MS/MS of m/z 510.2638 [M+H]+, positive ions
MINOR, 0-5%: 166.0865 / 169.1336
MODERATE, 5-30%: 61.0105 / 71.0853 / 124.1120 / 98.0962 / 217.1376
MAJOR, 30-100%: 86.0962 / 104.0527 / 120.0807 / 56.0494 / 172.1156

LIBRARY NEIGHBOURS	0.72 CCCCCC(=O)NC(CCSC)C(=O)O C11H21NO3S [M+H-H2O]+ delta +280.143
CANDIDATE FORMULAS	C20H42F2NO9P (0.0 ppm), C25H39N3O6S (+1.1 ppm), C27H40ClNO6 (+4.1 ppm); 103 CHNOPSFCl formulas within 5 ppm
FORMULA	C25H39N3O6S
CLASS	Carboxylic acids and derivatives / Amino acids, peptides, and analogues
GROUPS	carboxylic acid, amide, carbamate, thioether, benzene ring
NAME	Boc-Met-Leu-Phe-OH
SMILES	CSCCC(NC(=O)OC(C)(C)C)C(=O)NC(CC(C)C)C(=O)NC(Cc1ccccc1)C(=O)O
INSTRUMENT	Orbitrap ID-X
COLLISION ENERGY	60% (normalized)
